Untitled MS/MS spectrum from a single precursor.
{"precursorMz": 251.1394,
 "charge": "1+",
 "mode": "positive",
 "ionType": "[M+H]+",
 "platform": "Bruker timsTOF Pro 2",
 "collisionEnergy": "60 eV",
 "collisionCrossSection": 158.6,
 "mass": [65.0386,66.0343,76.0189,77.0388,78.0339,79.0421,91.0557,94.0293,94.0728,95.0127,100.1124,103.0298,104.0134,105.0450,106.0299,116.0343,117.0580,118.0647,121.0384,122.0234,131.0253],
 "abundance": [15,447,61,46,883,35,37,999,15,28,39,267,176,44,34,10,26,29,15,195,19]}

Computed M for [M+H]+: 251.1394 - 1.0073 = 250.1321
Of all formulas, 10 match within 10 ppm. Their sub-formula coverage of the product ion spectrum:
C13H18N2O3 +1.5 ppm, 99%
C11H20F2N2S +2.4 ppm, 16%
C8H19ClN6O +4.9 ppm, 8%
C7H19N6O2P +5.6 ppm, 23%
C11H15FN6 -8.4 ppm, 91%
Unlike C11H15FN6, C13H18N2O3 can explain m/z 122.0234, namely as C6H4NO2+.
The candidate C13H18N2O3 wins on explained fragment intensity; error +1.5 ppm, RDBE 6.
Fragment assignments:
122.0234 C6H4NO2+, loss of C7H15NO
104.0134 C6H2NO+, loss of C7H17NO2
100.1124 C6H14N+, loss of C7H5NO3
94.0293 C5H4NO+, loss of C8H15NO2
78.0339 C5H4N+, loss of C8H15NO3
76.0189 C5H2N+, loss of C8H17NO3
66.0343 C4H4N+, loss of C9H15NO3
Fragmentation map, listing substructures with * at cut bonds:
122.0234 *c1cccc(C(=O)O)n1
100.1124 *N(CCC)CCC
78.0339 *c1cccc(*)n1
76.0189 *c1cccc(*)n1
Everything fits 6-(dipropylcarbamoyl)pyridine-2-carboxylic acid, C13H18N2O3, SMILES CCCN(CCC)C(=O)c1cccc(C(=O)O)n1.
